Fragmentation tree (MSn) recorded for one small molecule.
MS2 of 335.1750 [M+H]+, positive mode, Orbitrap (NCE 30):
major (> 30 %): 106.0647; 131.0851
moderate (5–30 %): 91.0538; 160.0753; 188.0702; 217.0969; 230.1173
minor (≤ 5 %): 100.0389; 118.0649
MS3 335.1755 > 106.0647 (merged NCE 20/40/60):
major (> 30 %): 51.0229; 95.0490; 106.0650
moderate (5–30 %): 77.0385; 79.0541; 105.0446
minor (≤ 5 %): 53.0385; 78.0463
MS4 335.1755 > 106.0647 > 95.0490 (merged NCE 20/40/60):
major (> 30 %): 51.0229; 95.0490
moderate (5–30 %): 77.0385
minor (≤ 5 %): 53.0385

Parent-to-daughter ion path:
C21H23N2O2+ -(C14H15NO2)-> C7H8N+
Formula: C21H22N2O2
Smiles: c1ccc(C2CC2CNC(=O)C2CC(=O)N(c3ccccc3)C2)cc1
